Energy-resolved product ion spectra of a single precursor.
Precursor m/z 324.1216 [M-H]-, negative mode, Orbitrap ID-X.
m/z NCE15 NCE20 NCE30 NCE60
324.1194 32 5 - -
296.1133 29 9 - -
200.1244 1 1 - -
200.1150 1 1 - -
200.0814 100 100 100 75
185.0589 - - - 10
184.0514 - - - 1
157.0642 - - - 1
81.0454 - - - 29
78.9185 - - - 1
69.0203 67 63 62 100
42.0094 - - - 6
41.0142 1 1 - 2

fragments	81.0454 C4H5N2-; 69.0203 CHN4-
formula	C15H15N7O2
smiles	c1(C(=O)c2ccc(NC(=O)CCn3cnnn3)cc2)nccn1C
